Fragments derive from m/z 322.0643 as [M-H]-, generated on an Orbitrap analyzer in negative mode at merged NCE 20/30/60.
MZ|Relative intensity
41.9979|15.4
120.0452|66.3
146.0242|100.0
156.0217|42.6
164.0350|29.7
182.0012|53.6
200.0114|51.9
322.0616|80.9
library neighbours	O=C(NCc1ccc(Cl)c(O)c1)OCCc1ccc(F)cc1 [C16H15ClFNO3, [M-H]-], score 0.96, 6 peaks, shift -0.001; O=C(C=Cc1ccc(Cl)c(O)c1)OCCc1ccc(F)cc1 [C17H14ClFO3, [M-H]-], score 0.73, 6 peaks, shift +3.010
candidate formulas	C8H19ClFN3O5S (-0.7 ppm), C11H15ClF5NO2 (+1.3 ppm), C7H17ClF2N5O3P (-3.0 ppm), C17H13N3O2S (-3.9 ppm), C8H20F2N3O2PS2 (+4.1 ppm); 38 CHNOPSFCl formulas within 5 ppm
formula	C17H13N3O2S
rdbe	13
smiles	c1ccccc1N1C=Nc2c(C(=O)OCC)sc3nccc1c23
